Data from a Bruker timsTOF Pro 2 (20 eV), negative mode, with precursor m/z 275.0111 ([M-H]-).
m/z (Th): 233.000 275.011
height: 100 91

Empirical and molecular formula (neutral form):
C10H7F3N2O2S
Which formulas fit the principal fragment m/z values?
233.000 C8H4F3N2OS-
Which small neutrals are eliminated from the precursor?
C2H2O (ketene) to 233.000
Connectivity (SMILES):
CC(=O)Nc1nc2ccc(OC(F)(F)F)cc2s1
